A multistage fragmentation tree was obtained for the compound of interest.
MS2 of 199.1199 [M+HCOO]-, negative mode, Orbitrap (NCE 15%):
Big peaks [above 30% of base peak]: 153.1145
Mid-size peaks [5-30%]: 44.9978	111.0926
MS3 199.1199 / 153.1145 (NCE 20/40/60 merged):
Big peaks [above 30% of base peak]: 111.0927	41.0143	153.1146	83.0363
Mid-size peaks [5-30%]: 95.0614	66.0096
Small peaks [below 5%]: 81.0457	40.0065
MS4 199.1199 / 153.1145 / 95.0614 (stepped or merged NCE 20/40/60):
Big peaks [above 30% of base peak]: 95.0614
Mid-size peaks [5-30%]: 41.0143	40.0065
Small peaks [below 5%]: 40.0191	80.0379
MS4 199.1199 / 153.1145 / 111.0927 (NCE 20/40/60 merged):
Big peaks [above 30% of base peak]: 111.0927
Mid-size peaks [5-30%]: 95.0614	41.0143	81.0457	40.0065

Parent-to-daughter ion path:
C8H15N4O2-, minus CH2O2 gives C7H13N4-, minus C2H6N2 gives C5H7N2-
C8H15N4O2-, minus CH2O2 gives C7H13N4-, minus CH2N2 gives C6H11N2-
Formula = C7H14N4
Smiles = CCC(C)(C)N=C(N)NC#N
Name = Guancydine
